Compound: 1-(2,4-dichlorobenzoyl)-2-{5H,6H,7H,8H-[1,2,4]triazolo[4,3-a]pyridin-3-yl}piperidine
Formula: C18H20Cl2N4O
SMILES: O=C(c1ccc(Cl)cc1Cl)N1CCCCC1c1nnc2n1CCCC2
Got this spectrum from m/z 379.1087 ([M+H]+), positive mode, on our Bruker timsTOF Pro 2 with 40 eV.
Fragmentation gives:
peak_mz = [124.088,172.956,256.030,296.036,379.110]
relInt = [41,100,6,3,12]
annotation = ["C6H10N3+","C7H3Cl2O+","C12H12Cl2NO+","","C18H21Cl2N4O+"]
CCS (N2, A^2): 187.1
